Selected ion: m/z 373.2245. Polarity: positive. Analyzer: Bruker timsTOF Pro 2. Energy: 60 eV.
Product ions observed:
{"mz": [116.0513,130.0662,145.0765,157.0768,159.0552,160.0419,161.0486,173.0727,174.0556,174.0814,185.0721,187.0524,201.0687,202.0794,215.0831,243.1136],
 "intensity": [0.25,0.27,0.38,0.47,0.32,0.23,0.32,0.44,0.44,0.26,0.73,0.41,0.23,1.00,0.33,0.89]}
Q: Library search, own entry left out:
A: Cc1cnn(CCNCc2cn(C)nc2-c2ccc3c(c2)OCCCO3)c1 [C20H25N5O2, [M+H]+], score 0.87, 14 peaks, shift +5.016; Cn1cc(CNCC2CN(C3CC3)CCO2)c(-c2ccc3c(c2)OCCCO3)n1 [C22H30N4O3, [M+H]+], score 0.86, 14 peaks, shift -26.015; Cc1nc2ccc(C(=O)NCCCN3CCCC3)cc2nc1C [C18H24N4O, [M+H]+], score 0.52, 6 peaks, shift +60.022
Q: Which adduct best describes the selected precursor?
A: [M+H]+
Q: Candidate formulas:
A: C19H33ClN2O3 (-2.0 ppm), C20H28N4O3 (+2.9 ppm), C19H32O7 (+6.5 ppm); 48 CHNOPSFCl formulas within 10 ppm
Q: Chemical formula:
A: C20H28N4O3
Q: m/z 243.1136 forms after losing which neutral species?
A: C6H14N2O
Q: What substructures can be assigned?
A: secondary amine, tertiary amine, benzene ring, morpholine, pyrazole
Q: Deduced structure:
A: CN1CCOC(CNCc2cn(C)nc2-c2ccc3c(c2)OCCCO3)C1
